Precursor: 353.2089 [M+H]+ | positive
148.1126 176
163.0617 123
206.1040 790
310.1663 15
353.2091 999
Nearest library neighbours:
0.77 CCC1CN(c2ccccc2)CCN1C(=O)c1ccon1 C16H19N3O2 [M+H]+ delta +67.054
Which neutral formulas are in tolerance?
C19H24N6O (+1.3 ppm), C12H29N6O4P (+8.0 ppm), C16H28N6OS (-8.3 ppm), C16H34ClN2O2P (-8.6 ppm); 37 CHNOPSFCl formulas within 10 ppm
Which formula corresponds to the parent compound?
C19H24N6O
Enter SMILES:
Cc1cccc2c1CN(C(=O)Nc1cnc(N3CCNCC3)nc1)CC2
Record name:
8-methyl-N-[2-(piperazin-1-yl)pyrimidin-5-yl]-1,2,3,4-tetrahydroisoquinoline-2-carboxamide
Instrument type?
Bruker timsTOF Pro 2
Collision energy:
20 eV
CCS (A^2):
197.9
